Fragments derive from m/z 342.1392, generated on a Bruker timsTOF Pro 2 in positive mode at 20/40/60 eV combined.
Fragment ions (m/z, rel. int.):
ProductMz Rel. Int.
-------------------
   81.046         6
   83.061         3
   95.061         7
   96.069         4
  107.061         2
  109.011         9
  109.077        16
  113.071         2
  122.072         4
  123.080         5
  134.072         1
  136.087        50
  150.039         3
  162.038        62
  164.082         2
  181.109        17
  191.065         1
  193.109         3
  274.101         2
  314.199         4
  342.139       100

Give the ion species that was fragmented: [M+H]+
So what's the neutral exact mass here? 341.1310
The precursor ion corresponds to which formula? C17H20N5OS+
For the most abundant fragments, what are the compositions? 181.109 C8H13N4O+, 162.038 C9H8NS+, 136.087 C7H10N3+
Assigned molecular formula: C17H19N5OS
Calculate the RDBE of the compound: 11
Identify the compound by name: N-[2-(1,3-benzothiazol-2-yl)ethyl]-2-{5H,6H,7H,8H-imidazo[1,5-a]pyrazin-7-yl}acetamide
SMILES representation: O=C(CN1CCn2cncc2C1)NCCc1nc2ccccc2s1
